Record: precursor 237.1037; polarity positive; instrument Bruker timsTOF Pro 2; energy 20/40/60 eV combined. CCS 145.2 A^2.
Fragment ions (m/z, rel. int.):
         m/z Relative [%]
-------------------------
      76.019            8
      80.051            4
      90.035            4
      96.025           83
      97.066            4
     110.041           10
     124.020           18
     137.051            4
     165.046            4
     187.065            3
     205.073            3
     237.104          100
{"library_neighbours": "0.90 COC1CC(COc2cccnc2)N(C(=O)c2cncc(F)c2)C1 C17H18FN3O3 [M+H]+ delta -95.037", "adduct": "[M+H-CH3OH]+", "formula": "C13H17FN2O3", "precursor_ion": "C12H14FN2O2+", "fragments": "124.020 C6H3FNO+; 96.025 C5H3FN+; 76.019 C5H2N+", "smiles": "COCC1CC(OC)CN1C(=O)c1ccc(F)cn1"}
